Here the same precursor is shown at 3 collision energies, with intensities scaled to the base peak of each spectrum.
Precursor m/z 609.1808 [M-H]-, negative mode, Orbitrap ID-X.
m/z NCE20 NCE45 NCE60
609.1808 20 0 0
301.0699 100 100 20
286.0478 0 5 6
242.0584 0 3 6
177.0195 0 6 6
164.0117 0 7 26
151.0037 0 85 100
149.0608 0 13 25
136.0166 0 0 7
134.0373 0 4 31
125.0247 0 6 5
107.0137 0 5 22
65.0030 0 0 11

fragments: 164.0117 C8H4O4-; 151.0037 C7H3O4-; 149.0608 C9H9O2-; 134.0373 C8H6O2-; 107.0137 C6H3O2-; 65.0030 C4HO-
formula: C28H34O15
class: Phenylpropanoids and polyketides > Flavonoids > Flavonoid glycosides
smiles: C1(Oc2cc(O)c3c(c2)OC(c2ccc(O)c(OC)c2)CC3=O)OC(CO)C(O)C(O)C1OC1OC(C)C(O)C(O)C1O
